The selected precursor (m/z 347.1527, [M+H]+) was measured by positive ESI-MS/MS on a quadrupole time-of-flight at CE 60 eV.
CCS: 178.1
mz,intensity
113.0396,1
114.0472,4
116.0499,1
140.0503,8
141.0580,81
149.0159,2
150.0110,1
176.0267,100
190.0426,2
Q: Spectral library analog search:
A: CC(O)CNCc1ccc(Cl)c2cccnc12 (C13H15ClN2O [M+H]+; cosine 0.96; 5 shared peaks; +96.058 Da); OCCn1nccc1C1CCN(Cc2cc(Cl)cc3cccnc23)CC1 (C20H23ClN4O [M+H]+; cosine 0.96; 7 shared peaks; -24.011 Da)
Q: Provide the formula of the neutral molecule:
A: C19H23ClN2O2
Q: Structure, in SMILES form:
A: C1(C2CCCC2O)COCCN1Cc1cc(Cl)cc2cccnc12
